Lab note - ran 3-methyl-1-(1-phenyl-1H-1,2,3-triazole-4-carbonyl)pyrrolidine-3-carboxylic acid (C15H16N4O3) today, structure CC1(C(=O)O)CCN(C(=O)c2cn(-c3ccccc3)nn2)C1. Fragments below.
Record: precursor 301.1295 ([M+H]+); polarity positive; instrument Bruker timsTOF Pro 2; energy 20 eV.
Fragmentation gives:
84.082 15 = C5H10N+ / 112.077 15 = C6H10NO+ / 128.071 20 = C6H10NO2+ / 130.066 3 / 130.087 8 = C6H12NO2+ / 136.076 3 / 144.045 100 / 146.061 71 / 156.066 3 = C7H10NO3+ / 162.056 8 / 176.072 3 / 199.124 4 / 227.119 13 / 229.134 11 / 243.113 2 / 245.129 14 / 255.122 2 / 273.124 18 / 301.131 8 = C15H17N4O3+
Ion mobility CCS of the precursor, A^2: 246.7
